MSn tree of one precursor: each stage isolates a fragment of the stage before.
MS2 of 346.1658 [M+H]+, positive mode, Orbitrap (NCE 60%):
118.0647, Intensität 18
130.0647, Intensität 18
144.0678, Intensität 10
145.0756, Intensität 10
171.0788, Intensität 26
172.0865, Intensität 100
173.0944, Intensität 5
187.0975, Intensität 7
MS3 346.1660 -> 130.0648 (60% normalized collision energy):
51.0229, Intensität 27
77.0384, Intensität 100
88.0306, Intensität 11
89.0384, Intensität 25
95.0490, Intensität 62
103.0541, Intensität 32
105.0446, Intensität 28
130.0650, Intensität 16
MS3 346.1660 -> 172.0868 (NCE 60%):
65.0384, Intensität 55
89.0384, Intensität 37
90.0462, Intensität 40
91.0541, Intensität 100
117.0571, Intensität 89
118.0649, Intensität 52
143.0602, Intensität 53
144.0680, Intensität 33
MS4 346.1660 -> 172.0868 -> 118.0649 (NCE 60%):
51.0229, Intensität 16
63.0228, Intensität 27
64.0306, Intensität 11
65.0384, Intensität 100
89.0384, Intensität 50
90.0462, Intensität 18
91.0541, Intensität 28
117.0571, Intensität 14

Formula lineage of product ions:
C20H20N5O+ -(C11H12N4O)-> C9H8N+
C20H20N5O+ -(C10H10N2O)-> C10H10N3+ -(C2H2N2)-> C8H8N+
Question: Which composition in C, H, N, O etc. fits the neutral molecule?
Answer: C20H19N5O
Question: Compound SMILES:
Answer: Cn1nccc1-c1ccc(CNC(=O)Cn2ccc3ccccc32)cn1
